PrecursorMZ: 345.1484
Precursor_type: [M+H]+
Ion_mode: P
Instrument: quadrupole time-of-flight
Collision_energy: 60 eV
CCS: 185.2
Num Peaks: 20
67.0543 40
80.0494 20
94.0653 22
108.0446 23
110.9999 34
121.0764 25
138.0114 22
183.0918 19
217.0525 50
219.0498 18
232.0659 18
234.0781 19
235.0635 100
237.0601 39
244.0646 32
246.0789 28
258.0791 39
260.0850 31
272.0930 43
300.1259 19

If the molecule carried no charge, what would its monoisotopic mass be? 344.1404. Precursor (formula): C18H22ClN4O+. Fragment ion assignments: 272.0930 C15H15ClN3+; 258.0791 C14H13ClN3+; 217.0525 C12H10ClN2+; 110.9999 C6H4Cl+; 67.0543 C5H7+. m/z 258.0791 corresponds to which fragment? C14H13ClN3+. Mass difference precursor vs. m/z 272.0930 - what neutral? C3H7NO. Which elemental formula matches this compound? C18H21ClN4O. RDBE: 10. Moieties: amide, aniline nitrogen, benzene ring, piperidine, aryl chloride. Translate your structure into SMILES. Cc1c(-c2ccc(Cl)cc2)nnc(N2CCCC(C(N)=O)C2)c1C.
